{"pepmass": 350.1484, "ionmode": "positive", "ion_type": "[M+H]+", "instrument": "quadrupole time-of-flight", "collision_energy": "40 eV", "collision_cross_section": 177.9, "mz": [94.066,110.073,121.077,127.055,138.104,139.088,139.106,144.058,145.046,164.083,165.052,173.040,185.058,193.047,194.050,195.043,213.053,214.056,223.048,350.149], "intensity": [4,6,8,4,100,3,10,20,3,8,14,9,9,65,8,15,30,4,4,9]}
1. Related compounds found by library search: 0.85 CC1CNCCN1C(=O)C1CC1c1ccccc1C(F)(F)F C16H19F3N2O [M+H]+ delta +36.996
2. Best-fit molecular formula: C18H18F3N3O
3. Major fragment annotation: 213.053 C11H8F3O+; 195.043 C11H6F3+; 193.047 C11H7F2O+
4. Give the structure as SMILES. Cn1nc2c(c1NC(=O)C1CC1c1ccccc1C(F)(F)F)CCC2
